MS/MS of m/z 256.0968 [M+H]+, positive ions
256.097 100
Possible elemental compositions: C15H13NO3 (-0.1 ppm), C7H17N3O5S (+2.5 ppm), C8H13N7OS (-2.8 ppm), C8H19ClN3O2P (-3.2 ppm), C10H16F3NOS (-3.7 ppm); 12 CHNOPSFCl formulas within 5 ppm. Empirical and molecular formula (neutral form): C15H13NO3. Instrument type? Orbitrap ID-X. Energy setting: NCE 20%.
